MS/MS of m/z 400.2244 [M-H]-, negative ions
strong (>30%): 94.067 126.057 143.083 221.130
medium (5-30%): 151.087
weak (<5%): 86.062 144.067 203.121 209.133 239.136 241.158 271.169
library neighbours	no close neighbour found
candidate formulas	C22H31N3O4 (+0.5 ppm), C15H31N9O2S (-1.2 ppm), C18H37ClFNO5 (-6.9 ppm); 58 CHNOPSFCl formulas within 10 ppm
formula	C22H31N3O4
precursor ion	C22H30N3O4-
fragments	221.130 C12H17N2O2-; 151.087 C8H11N2O-; 143.083 C6H11N2O2-; 126.057 C6H8NO2-; 94.067 C6H8N-; 86.062 C4H8NO-
rdbe	9
smiles	COC1(CO)CCN(C(=O)C(Cc2c[nH]c3ccccc23)NC(=O)C(C)C)CC1
name	N-{1-[4-(hydroxymethyl)-4-methoxypiperidin-1-yl]-3-(1H-indol-3-yl)-1-oxopropan-2-yl}-2-methylpropanamide
instrument	Bruker timsTOF Pro 2
collision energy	40 eV
ccs	198.0
